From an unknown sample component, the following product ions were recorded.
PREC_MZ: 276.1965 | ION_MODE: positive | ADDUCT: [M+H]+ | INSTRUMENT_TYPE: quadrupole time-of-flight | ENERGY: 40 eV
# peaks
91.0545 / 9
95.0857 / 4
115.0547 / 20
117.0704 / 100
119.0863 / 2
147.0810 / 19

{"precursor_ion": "C17H26NO2+", "fragments": "147.0810 C10H11O+, 117.0704 C9H9+, 115.0547 C9H7+, 95.0857 C7H11+, 91.0545 C7H7+", "diagnostic_ions": "91.0545 = benzyl/tropylium", "formula": "C17H25NO2", "rdbe": "6", "groups": "alcohol; secondary amine; benzene ring", "smiles": "OCCC1CCCC1NCc1cccc2c1CCOC2", "name": "2-(2-{[(3,4-dihydro-1H-2-benzopyran-5-yl)methyl]amino}cyclopentyl)ethan-1-ol"}
